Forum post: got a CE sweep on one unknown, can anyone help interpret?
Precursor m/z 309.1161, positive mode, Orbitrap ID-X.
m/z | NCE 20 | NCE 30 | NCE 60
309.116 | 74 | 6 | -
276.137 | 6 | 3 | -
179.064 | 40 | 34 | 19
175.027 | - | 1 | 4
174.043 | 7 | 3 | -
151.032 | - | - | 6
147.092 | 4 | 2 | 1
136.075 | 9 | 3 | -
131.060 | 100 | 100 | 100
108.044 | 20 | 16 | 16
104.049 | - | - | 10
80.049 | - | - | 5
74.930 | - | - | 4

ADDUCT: [M+H]+
FORMULA: C17H16N4S
SMILES: CCn1c(SCc2nc3ccccc3[nH]2)nc2ccccc21
